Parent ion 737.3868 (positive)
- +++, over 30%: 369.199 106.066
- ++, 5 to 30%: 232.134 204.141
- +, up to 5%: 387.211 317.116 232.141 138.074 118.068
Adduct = [2M+H]+
Neutral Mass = 368.1911
Formula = C19H26F2N2O3
Fragments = 369.199 C19H27F2N2O3+, 232.134 C14H18NO2+, 138.074 C5H10F2NO+
Rdbe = 7
Smiles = CC(C)(C)CC(=O)Nc1ccc(CC(=O)N2CCOCC(F)(F)C2)cc1
Instrument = Bruker timsTOF Pro 2
Collision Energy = 20/40/60 eV combined
Ccs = 275.0
